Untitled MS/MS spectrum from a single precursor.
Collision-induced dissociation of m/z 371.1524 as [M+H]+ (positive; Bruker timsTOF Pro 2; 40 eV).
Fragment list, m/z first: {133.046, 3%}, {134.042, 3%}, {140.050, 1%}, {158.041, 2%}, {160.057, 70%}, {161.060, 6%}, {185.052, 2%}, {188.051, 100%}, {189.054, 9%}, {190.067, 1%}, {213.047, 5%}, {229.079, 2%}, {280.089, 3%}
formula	C19H19FN4O3
groups	amide; methoxy; benzene ring; pyridine; pyrrolidine; aryl fluoride
smiles	c1cc(F)cc2nc(C)c(C(=O)N3CC(OC)CC3c3nnc(C)o3)cc12
name	7-fluoro-3-[(2R,4R)-4-methoxy-2-(5-methyl-1,3,4-oxadiazol-2-yl)pyrrolidine-1-carbonyl]-2-methylquinoline
